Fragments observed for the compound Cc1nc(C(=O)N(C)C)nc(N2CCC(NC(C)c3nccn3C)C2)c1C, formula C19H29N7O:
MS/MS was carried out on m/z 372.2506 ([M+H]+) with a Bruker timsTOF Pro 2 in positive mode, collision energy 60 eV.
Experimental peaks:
81.0452=8 [C4H5N2+]
83.0605=11 [C4H7N2+]
109.0770=78 [C6H9N2+]
121.0766=7 [C7H9N2+]
136.0876=11 [C7H10N3+]
146.0721=12 [C8H8N3+]
147.0924=11 [C9H11N2+]
148.0887=8 [C8H10N3+]
157.0769=10 [C10H9N2+]
162.1028=17 [C9H12N3+]
163.0991=40 [C8H11N4+]
174.0669=6 [C9H8N3O+]
174.1033=16 [C10H12N3+]
189.1142=100 [C10H13N4+]
191.1288=7 [C10H15N4+]
219.1237=7 [C11H15N4O+]
